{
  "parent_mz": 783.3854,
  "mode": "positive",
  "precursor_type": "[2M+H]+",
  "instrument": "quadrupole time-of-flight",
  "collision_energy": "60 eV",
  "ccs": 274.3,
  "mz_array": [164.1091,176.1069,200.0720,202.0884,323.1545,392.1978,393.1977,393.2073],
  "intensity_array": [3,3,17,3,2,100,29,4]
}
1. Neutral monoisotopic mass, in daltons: 391.1896
2. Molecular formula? C23H25N3O3
3. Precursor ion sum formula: C46H51N6O6+
4. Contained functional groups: amide, methoxy, benzene ring, pyridine
5. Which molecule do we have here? N-[(3-butanamidophenyl)methyl]-7-methoxy-2-methylquinoline-3-carboxamide
6. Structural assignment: Cc1nc2cc(OC)ccc2cc1C(=O)NCc1cccc(NC(=O)CCC)c1
